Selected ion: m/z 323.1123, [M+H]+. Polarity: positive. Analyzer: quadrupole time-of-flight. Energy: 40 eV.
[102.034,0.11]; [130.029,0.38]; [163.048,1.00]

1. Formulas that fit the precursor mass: C12H23ClN4S2 (-0.8 ppm), C15H13F3N4O (+2.7 ppm), C13H23Cl2F3O (-8.6 ppm), C15H19N2O4P (-10.0 ppm); 64 CHNOPSFCl formulas within 10 ppm
2. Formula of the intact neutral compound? C15H13F3N4O
3. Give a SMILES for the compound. CN(Cc1nccn1CC(F)(F)F)C(=O)c1cccc(C#N)c1
